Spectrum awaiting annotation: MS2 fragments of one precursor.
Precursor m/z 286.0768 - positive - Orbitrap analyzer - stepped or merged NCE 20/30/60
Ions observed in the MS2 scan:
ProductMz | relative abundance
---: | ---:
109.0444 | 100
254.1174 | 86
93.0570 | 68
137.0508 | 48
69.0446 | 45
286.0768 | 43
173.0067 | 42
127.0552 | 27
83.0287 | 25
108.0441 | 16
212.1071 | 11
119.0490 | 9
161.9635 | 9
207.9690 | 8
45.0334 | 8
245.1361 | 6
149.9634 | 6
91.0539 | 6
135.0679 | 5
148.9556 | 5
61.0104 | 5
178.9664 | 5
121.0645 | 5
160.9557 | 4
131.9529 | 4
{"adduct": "[M+H]+", "formula": "C10H12FN5O2S", "groups": "sulfonamide; benzene ring; aryl fluoride", "smiles": "Cc1ccc(S(=O)(=O)NCc2nnn(C)n2)cc1F"}
